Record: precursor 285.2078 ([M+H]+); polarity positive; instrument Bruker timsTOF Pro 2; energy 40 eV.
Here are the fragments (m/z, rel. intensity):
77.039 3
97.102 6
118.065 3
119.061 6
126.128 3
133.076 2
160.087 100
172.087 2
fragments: 160.087 C9H10N3+; 126.128 C8H16N+; 97.102 C7H13+
formula: C17H24N4
smiles: Cn1c(CNC2CCCC2(C)C)nnc1-c1ccccc1
